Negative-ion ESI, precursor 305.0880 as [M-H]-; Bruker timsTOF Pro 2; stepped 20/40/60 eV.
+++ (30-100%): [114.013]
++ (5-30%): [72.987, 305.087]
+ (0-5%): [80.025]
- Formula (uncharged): C14H15FN4OS
- Enter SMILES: Cc1nnc(NC(=O)NC2(c3ccc(F)cc3)CCC2)s1
